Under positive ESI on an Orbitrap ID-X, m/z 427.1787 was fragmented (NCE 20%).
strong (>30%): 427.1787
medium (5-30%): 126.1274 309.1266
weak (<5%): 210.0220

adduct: [M+H]+
candidate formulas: C10H26F3N8O5P (-0.4 ppm), C22H26N4O3S (-2.7 ppm), C30H22N2O (-4.2 ppm); 83 CHNOPSFCl formulas within 5 ppm
formula: C22H26N4O3S
precursor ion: C22H27N4O3S+
fragments: 126.1274 C8H16N+
name: N-[2-(4-METHYLPIPERIDIN-1-YL)ETHYL]-2-(3-PHENYL-1,2,4-OXADIAZOL-5-YL)BENZENE-1-SULFONAMIDE
smiles: S(=O)(=O)(NCCN1CCC(C)CC1)c1ccccc1-c1nc(-c2ccccc2)no1
